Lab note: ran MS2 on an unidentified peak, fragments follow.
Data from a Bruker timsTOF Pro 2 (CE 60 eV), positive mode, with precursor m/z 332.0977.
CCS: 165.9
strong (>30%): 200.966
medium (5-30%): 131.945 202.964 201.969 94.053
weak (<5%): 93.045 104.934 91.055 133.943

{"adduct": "[M+H]+", "formula": "C13H22BrN3O2", "smiles": "Cc1c(Br)c(C(=O)NC(C)(C)C(C)(C)CO)nn1C"}
